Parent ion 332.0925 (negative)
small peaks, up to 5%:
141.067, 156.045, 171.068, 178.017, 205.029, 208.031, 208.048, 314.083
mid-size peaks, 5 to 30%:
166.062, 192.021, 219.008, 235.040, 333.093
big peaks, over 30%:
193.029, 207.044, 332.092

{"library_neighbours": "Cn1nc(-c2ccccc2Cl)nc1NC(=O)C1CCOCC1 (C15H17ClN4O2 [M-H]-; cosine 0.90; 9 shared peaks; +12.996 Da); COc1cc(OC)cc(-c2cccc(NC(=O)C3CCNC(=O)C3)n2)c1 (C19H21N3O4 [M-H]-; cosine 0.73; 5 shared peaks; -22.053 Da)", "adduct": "[M-H]-", "formula": "C15H16ClN5O2", "smiles": "CN1C(=O)CCC1C(=O)Nc1nc(-c2ccccc2Cl)nn1C", "instrument": "Bruker timsTOF Pro 2", "collision_energy": "40 eV", "ccs": "183.1"}
